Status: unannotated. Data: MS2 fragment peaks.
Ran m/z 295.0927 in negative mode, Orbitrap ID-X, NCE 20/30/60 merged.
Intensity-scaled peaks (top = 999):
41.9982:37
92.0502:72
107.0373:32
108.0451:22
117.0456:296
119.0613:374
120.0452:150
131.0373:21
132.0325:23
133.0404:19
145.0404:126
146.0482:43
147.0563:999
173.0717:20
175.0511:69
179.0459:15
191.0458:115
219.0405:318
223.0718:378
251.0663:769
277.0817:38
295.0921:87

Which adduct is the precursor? [M-H]-
Interpret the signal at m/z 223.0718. C10H11N2O4-
The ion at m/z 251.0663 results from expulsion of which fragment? C2H4O
Suggest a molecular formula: C13H16N2O6
Degrees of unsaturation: 7
Is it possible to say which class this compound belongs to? Benzenoids > Benzene and substituted derivatives > Benzoic acids and derivatives
Give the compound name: N--Formylantimycic acid methyl ester
Assigned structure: COC(=O)C(NC(=O)c1cccc(NC=O)c1O)C(C)O
